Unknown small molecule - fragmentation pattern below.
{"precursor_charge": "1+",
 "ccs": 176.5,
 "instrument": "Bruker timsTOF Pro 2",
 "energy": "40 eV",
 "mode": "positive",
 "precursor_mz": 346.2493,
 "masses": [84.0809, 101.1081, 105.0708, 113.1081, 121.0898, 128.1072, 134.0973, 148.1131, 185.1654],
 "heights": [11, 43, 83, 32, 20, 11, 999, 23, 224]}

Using [M+H]+, the arithmetic 346.2493 - 1.0073 gives 345.2420 Da for M.
Mass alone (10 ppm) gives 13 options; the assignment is C20H31N3O2, error +1.1 ppm, RDBE 7.
With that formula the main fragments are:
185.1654 C10H21N2O+, loss of C10H11NO
134.0973 C9H12N+, loss of C11H20N2O2
113.1081 C6H13N2+, loss of C14H19NO2
105.0708 C8H9+, loss of C12H23N3O2
101.1081 C5H13N2+, loss of C15H19NO2
Substructure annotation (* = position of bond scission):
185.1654 *N1CCCN(C2CCOCC2)CC1
134.0973 *CNc1c(C)cccc1C
105.0708 *c1c(C)cccc1C
101.1081 *N1CCCN(*)CC1
Structure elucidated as Cc1cccc(C)c1NCC(=O)N1CCCN(C2CCOCC2)CC1; its formula is C20H31N3O2.
